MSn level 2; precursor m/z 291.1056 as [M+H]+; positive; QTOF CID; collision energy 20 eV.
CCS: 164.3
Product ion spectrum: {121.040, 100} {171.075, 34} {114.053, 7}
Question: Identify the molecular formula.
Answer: C11H13F3N4O2
Question: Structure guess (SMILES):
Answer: c1ccncc1NC(=O)NCC(=O)N(C)CC(F)(F)F
Question: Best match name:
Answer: N-methyl-2-{[(pyridin-3-yl)carbamoyl]amino}-N-(2,2,2-trifluoroethyl)acetamide
